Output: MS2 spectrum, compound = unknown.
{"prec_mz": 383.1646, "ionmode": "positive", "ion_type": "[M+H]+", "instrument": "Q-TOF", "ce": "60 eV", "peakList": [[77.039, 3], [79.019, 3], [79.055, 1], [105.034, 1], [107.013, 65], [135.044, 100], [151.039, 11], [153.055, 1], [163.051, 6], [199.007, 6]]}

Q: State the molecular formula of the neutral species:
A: C18H26N2O5S
Q: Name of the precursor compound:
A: N-[2-(2-ethylpiperidin-1-yl)-2-oxoethyl]-N-methyl-2,3-dihydro-1,4-benzodioxine-6-sulfonamide
Q: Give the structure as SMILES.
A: CCC1CCCCN1C(=O)CN(C)S(=O)(=O)c1ccc2c(c1)OCCO2
